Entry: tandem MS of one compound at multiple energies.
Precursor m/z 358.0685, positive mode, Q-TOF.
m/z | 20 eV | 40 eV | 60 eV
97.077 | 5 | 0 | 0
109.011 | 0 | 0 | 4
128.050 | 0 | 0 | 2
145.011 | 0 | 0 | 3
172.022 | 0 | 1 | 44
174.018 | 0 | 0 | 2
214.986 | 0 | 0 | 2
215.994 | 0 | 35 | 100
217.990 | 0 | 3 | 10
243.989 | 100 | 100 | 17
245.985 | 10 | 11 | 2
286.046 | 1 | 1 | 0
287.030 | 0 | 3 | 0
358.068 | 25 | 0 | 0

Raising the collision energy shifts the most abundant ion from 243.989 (C12H6NOS2+) to 215.994 (C11H6NS2+).
Ion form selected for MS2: [M+H]+. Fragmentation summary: 243.989 C12H6NOS2+, 215.994 C11H6NS2+, 172.022 C10H6NS+. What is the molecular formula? C17H15N3O2S2. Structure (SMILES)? O=C1CCN(C(=O)c2ccc(-c3nc4ccccc4s3)s2)CCN1.
